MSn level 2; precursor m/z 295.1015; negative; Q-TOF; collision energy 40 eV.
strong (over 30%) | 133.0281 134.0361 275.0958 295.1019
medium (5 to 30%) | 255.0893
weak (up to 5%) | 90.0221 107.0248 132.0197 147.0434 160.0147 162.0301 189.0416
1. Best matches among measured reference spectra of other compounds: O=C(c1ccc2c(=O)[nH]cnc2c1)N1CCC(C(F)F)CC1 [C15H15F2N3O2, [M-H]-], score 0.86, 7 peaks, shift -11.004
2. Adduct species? [M-H]-
3. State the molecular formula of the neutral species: C13H14F2N4O2
4. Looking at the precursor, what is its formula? C13H13F2N4O2-
5. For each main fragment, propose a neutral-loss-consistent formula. 275.0958 C13H12FN4O2-, 255.0893 C13H11N4O2-, 134.0361 C6H4N3O-, 132.0197 C6H2N3O-
6. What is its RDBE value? 8
7. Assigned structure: O=C(c1ccc2[nH]c(=O)[nH]c2n1)N1CCC(C(F)F)CC1
